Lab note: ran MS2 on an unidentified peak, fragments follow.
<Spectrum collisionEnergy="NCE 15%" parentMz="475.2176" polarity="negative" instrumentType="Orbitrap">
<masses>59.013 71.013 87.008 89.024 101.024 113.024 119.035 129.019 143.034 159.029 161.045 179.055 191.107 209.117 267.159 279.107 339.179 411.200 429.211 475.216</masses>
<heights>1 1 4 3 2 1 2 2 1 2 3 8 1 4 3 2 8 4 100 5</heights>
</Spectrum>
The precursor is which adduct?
[M+HCOO]-
What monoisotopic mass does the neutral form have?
430.2203
Give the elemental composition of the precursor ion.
C22H35O11-
Main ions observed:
429.211 C21H33O9-, 411.200 C21H31O8-, 339.179 C18H27O6-, 179.055 C6H11O6-, 87.008 C3H3O3-
Which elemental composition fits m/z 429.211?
C21H33O9-
What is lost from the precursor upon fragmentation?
CH2O2 (formic acid from the adduct) to 429.211
Determine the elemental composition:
C21H34O9
How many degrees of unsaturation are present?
5
What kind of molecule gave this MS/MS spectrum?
Lipids and lipid-like molecules > Prenol lipids > Terpene glycosides
Classify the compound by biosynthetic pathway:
Terpenoids; Sesquiterpenoids; Guaiane sesquiterpenoids
Which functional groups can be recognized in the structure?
ketone, alcohol, glycoside
Structure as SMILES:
CC1=C2CC(O)(C(C)(C)O)C(OC3OC(CO)C(O)C(O)C3O)CC(C)C2CC1=O
Taxonomic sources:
Gardenia jasminoides
